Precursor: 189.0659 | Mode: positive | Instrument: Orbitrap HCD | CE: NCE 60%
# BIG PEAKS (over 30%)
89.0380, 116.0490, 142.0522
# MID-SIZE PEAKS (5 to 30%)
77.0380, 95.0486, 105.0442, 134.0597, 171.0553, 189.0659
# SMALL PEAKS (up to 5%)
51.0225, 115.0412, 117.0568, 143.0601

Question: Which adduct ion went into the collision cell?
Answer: [M+H]+
Question: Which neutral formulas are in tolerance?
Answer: C10H8N2O2 (+0.2 ppm), C7H12ClF3 (+3.5 ppm), C5H11F3N2S (-4.7 ppm), C5H9ClN6 (+4.8 ppm)
Question: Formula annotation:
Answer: C10H8N2O2
Question: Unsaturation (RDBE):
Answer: 8
Question: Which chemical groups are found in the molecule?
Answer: carboxylic acid, benzene ring, pyrazole
Question: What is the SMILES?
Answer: O=C(O)c1ccn(-c2ccccc2)n1
Question: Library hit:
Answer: 1-phenyl-1H-pyrazole-3-carboxylic acid
